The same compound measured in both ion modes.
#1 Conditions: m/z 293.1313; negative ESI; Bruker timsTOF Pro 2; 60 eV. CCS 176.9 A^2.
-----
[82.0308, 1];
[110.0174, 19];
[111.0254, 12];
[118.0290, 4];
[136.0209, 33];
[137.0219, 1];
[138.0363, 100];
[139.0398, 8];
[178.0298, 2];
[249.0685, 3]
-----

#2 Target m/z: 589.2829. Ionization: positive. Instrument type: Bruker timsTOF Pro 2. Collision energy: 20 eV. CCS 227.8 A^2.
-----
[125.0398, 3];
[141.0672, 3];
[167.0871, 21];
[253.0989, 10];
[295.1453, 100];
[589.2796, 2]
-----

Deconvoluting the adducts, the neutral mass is 294.1386 from 293.1313 as [M-H]-; 294.1378 from 589.2829 as [2M+H]+.
Q: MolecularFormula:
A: C15H19FN2O3
Q: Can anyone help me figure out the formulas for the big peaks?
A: from the [2M+H]+ precursor, 295.1453 C15H20FN2O3+, 167.0871 C10H12FO+
Q: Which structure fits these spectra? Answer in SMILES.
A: CC(C)Oc1ccc(CNC(=O)C2CCC(=O)N2)cc1F
